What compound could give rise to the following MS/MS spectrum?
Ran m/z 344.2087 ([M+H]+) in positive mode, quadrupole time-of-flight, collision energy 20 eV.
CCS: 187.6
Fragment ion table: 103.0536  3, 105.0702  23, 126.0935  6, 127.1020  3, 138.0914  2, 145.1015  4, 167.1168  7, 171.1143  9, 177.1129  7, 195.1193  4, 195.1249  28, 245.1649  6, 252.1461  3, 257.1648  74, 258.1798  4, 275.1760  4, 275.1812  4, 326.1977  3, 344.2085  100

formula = C18H25N5O2
smiles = Cc1ccc(CNC(=O)CN2CCCC(O)(Cn3ccnn3)C2)cc1
name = 2-{3-hydroxy-3-[(1H-1,2,3-triazol-1-yl)methyl]piperidin-1-yl}-N-[(4-methylphenyl)methyl]acetamide
